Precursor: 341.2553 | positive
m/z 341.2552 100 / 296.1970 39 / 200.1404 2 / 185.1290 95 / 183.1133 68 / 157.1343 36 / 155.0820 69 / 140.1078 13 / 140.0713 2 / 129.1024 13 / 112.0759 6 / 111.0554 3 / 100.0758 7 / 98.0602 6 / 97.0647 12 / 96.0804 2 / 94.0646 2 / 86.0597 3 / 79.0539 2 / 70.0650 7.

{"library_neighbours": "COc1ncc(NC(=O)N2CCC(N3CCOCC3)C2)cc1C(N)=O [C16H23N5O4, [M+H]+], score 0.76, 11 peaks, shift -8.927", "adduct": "[M+H]+", "candidate_formulas": "C10H32N10OS (-0.3 ppm), C17H32N4O3 (+1.7 ppm), C10H29FN10O2 (+6.2 ppm); 13 CHNOPSFCl formulas within 10 ppm", "formula": "C17H32N4O3", "fragments": "296.1970 C15H26N3O3+; 185.1290 C9H17N2O2+; 183.1133 C9H15N2O2+; 157.1343 C8H17N2O+; 155.0820 C7H11N2O2+", "smiles": "N1(C2CCN(C(=O)NCC3(N(C)C)CCOCC3)C2)CCOCC1", "instrument": "Bruker timsTOF Pro 2", "collision_energy": "20/40/60 eV combined", "ccs": "188.4"}
